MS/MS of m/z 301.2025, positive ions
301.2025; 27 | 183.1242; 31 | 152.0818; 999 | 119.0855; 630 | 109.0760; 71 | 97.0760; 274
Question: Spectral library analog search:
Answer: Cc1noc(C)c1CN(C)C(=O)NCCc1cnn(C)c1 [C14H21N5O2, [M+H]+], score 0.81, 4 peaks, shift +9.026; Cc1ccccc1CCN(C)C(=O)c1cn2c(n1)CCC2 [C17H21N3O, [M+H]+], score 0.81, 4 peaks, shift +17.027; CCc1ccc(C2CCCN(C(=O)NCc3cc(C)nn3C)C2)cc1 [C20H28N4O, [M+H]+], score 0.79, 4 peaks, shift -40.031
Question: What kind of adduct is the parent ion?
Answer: [M+H]+
Question: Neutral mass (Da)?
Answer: 300.1950
Question: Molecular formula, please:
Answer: C17H24N4O
Question: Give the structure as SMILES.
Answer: Cc1ccc(C(C)N(C)C(=O)NCc2cc(C)nn2C)cc1
Question: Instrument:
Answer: Orbitrap ID-X
Question: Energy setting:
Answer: NCE 30
